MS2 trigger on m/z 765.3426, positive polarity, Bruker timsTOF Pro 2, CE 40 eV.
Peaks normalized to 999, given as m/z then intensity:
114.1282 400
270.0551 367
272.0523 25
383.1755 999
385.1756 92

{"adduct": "[2M+H]+", "formula": "C17H26N4O4S", "precursor_ion": "C34H53N8O8S2+", "fragments": "114.1282 C7H16N+", "groups": "amide; sulfonamide; piperidine; pyrimidine", "smiles": "CC1CCCC(C)N1C(=O)Cn1cnc2c(c1=O)CCN(S(C)(=O)=O)C2"}
